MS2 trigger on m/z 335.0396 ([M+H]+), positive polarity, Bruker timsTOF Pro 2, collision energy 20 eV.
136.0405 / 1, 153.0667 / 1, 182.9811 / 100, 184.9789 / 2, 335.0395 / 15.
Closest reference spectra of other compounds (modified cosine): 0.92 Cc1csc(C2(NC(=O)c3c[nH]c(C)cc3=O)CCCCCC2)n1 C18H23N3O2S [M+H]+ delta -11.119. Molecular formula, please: C15H15BrN2O2. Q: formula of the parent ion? C15H16BrN2O2+. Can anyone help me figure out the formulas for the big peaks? 182.9811 C8H8Br+. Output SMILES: Cc1cc(=O)c(C(=O)NCc2ccc(Br)cc2C)c[nH]1.
